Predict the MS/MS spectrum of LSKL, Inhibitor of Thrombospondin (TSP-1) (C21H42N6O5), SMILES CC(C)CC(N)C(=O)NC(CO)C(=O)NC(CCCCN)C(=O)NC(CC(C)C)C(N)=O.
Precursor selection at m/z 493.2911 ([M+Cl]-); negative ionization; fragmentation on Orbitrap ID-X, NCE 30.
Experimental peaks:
major: m/z 427.302
moderate: m/z 409.291, 457.312
